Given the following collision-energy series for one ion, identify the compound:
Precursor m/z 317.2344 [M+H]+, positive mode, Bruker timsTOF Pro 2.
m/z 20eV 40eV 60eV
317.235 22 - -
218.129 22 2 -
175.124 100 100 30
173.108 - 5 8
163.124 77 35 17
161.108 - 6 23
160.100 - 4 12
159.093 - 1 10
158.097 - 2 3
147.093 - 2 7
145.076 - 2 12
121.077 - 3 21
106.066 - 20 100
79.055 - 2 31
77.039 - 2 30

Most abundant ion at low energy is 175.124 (C11H15N2+); at high energy it is 106.066 (C7H8N+).
{"fragments": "218.129 C12H16N3O+; 175.124 C11H15N2+; 163.124 C10H15N2+; 161.108 C10H13N2+; 160.100 C10H12N2+; 145.076 C9H9N2+; 121.077 C7H9N2+; 106.066 C7H8N+", "formula": "C18H28N4O", "smiles": "O=C(NCc1ccc(C)nc1N1CCCC1)NC(CC)CC=C"}
